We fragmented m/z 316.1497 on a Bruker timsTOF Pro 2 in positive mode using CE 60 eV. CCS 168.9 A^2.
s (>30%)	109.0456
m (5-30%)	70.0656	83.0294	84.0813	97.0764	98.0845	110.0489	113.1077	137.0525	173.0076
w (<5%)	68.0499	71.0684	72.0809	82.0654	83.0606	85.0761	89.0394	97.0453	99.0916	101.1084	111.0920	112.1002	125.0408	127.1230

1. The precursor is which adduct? [M+H]+
2. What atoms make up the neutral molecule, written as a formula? C14H22FN3O2S
3. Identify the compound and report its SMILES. Cc1cccc(F)c1S(=O)(=O)NCCN1CCN(C)CC1
